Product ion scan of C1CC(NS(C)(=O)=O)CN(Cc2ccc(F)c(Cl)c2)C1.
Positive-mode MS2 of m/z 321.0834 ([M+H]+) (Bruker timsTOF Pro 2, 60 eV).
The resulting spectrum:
**+++ (over 30%)** 143.0069
**++ (5 to 30%)** 107.0301 [C7H4F+], 108.0373 [C7H5F+], 116.9909
**+ (up to 5%)** 83.0293
